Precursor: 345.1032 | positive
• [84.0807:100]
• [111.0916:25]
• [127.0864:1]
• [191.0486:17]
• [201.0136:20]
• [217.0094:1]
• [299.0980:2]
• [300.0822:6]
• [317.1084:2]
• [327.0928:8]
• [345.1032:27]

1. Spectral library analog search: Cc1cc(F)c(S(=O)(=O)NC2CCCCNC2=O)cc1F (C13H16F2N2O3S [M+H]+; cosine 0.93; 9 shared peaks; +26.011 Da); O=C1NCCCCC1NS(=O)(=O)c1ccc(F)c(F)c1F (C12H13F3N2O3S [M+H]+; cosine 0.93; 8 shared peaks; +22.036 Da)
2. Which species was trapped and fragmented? [M+H]+
3. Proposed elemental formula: C15H21ClN2O3S
4. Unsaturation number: 6
5. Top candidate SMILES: O=S(=O)(NC1CCCCNC1=O)c1cc(C(C)C)ccc1Cl
6. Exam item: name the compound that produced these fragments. 2-chloro-N-(2-oxoazepan-3-yl)-5-(propan-2-yl)benzene-1-sulfonamide
7. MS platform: Orbitrap ID-X
8. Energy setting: 20% (normalized)
